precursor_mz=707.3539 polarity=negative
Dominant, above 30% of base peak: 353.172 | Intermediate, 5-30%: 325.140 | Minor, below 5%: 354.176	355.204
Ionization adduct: [2M-H]-. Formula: C18H22N6O2. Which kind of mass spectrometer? Bruker timsTOF Pro 2. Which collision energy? 60 eV. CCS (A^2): 277.1.
